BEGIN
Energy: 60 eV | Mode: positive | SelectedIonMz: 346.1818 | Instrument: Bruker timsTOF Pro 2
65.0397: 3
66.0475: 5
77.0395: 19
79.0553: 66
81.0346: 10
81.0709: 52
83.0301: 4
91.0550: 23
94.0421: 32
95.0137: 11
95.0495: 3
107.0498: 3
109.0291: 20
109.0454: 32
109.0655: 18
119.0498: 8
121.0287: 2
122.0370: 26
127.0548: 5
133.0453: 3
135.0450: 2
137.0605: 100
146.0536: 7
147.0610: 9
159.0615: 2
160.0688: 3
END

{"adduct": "[M+H]+", "neutral_mass": "345.1740", "precursor_ion": "C20H25FNO3+", "fragments": "147.0610 C10H8F+; 146.0536 C10H7F+; 109.0454 C7H6F+; 81.0709 C6H9+; 66.0475 C5H6+", "diagnostic_ions": "109.0454 = fluorobenzyl", "formula": "C20H24FNO3", "rdbe": "9", "groups": "amide, alcohol, benzene ring, pyrrolidine, furan, aryl fluoride", "smiles": "CC(C)c1occc1C(=O)N1CCC(CO)(Cc2ccc(F)cc2)C1"}
